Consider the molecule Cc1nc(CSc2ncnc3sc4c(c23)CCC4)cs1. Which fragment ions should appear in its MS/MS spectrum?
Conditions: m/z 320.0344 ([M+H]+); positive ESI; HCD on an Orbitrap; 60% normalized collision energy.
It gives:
[44.9792:10] "CHS+",[70.9946:100],[112.0212:88] "C5H6NS+"
